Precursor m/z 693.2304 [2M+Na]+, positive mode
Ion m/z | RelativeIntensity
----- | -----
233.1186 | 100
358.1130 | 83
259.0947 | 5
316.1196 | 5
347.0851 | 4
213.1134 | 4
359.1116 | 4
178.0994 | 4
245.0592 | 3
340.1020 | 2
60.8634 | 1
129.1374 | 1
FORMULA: C15H18FN5OS
SMILES: O=C(NCC1CC(F)CN1Cc1cncnc1)Nc1ccsc1
INSTRUMENT: Bruker timsTOF Pro 2
COLLISION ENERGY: 60 eV
CCS: 245.5
